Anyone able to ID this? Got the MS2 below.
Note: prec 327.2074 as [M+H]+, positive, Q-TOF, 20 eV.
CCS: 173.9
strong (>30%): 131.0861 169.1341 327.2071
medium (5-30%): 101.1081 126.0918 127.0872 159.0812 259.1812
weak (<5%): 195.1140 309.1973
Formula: C20H26N2O2
Smiles: c1ccc(C(C(=O)N2CCCN(C(=O)C3CC3)CC2)C2CC2)cc1
